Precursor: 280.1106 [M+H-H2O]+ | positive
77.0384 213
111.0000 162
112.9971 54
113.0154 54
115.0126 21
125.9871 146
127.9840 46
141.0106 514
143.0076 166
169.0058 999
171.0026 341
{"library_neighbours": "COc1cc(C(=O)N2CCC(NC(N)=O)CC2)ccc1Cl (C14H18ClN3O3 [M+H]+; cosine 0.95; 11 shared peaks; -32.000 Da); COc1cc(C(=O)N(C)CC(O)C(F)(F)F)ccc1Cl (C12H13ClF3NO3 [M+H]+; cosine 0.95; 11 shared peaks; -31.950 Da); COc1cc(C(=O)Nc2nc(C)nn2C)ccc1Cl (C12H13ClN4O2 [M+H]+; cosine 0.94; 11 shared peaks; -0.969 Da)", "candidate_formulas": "C15H20ClNO3 (+2.4 ppm), C11H13F2N7O (-3.6 ppm), C13H16F5NO (-4.4 ppm), C12H24ClNO3S (-8.9 ppm), C8H16F5N3O3 (+9.1 ppm); 32 CHNOPSFCl formulas within 10 ppm", "formula": "C15H20ClNO3", "fragments": "169.0058 C8H6ClO2+, 141.0106 C7H6ClO+, 77.0384 C6H5+", "smiles": "c1cc(Cl)c(OC)cc1C(=O)N1CCCC1C(C)(C)O", "instrument": "Bruker timsTOF Pro 2", "collision_energy": "40 eV", "ccs": "163.8"}
